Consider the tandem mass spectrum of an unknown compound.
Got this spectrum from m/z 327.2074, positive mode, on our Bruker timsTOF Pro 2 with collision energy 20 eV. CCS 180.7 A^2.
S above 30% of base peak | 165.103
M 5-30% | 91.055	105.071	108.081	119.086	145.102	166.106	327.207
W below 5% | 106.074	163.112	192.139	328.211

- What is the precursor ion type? [M+H]+
- Which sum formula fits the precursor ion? C20H27N2O2+
- Diagnostic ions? 91.055 = benzyl/tropylium
- So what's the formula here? C20H26N2O2
- Any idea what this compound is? 2-[(3-hydroxy-2,2-dimethyl-1-phenylpropyl)amino]-N-(3-methylphenyl)acetamide
- Proposed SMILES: Cc1cccc(NC(=O)CNC(c2ccccc2)C(C)(C)CO)c1
